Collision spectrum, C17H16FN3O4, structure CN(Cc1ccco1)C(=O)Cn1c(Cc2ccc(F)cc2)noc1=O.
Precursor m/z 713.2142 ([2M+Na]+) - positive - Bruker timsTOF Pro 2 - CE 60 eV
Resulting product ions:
81.033 = 0.18,
368.102 = 1.00
Ion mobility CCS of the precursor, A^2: 244.0
